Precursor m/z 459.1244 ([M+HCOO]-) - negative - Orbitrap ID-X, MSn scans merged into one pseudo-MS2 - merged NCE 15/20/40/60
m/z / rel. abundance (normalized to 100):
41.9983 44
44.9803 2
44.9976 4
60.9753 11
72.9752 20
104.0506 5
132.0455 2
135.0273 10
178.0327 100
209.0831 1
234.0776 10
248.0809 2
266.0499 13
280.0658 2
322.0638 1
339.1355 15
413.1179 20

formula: C22H18N6OS
smiles: O=C(CSc1nnc2c3cc(-c4ccccc4)nn3ccn12)NCc1ccccc1
name: N-BENZYL-2-[(9-PHENYLPYRAZOLO[1,5-A][1,2,4]TRIAZOLO[3,4-C]PYRAZIN-3-YL)SULFANYL]ACETAMIDE
